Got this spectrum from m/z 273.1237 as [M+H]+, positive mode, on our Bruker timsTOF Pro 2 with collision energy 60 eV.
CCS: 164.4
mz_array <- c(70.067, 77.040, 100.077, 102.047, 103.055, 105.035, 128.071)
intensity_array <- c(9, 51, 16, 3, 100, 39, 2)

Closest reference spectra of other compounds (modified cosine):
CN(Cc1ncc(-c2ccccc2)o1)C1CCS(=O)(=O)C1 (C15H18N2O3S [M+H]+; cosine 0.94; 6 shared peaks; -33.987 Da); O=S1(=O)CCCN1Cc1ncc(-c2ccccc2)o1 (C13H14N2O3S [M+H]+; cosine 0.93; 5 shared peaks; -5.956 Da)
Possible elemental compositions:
C15H16N2O3 (+1.2 ppm), C8H22ClN4O2P (-1.7 ppm), C13H21O4P (-4.9 ppm), C8H21N2O6P (+9.9 ppm); 28 CHNOPSFCl formulas within 10 ppm
Identify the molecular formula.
C15H16N2O3
Unsaturation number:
9
Can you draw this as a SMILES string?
O=C(O)C1CCCN1Cc1ncc(-c2ccccc2)o1
Molecule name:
1-[(5-phenyl-1,3-oxazol-2-yl)methyl]pyrrolidine-2-carboxylic acid
